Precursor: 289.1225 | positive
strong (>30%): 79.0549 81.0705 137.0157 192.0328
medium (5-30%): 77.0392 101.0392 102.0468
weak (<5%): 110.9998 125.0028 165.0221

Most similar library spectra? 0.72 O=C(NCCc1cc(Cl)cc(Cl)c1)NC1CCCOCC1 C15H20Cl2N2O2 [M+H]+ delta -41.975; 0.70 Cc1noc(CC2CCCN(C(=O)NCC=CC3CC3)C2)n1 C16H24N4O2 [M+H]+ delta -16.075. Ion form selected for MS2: [M+H]+. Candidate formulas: C15H19F3S (-2.5 ppm), C15H17ClN4 (+3.6 ppm), C13H21FN2S2 (+7.7 ppm), C12H21ClN4S (-8.1 ppm), C12H23ClF2OS (+9.0 ppm); 37 CHNOPSFCl formulas within 10 ppm. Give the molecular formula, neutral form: C15H17ClN4. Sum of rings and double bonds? 9. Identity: N-{[2-(4-chlorophenyl)-2H-1,2,3-triazol-4-yl]methyl}bicyclo[3.1.0]hexan-2-amine. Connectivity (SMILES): Clc1ccc(-n2ncc(CNC3CCC4CC43)n2)cc1. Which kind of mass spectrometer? Bruker timsTOF Pro 2. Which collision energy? 40 eV. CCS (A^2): 175.6.
